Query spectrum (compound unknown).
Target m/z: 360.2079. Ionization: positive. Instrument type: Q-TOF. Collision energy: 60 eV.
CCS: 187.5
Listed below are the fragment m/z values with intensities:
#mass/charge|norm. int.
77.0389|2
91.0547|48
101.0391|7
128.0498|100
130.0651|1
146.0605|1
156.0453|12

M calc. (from [M+H]+): 360.2079 - 1.0073 = 359.2006 Da
Only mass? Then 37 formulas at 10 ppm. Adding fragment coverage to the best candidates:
C20H26FN3O2 -0.8 ppm, 100%
C21H30NO2P -2.2 ppm, 100%
C23H25N3O +2.4 ppm, 100%
C16H22FN9 +6.7 ppm, 100%
On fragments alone C23H25N3O and C16H22FN9 are a draw. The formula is C23H25N3O (+2.4 ppm, RDBE 13).
How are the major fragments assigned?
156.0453 C10H6NO+, loss of C13H20N2
128.0498 C9H6N+, loss of C14H20N2O
101.0391 C8H5+, loss of C15H21N3O
91.0547 C7H7+, loss of C16H19N3O; benzyl/tropylium
Correct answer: CCN(C(=O)c1cncc2ccccc12)C1CCN(Cc2ccccc2)C1 with formula C23H25N3O
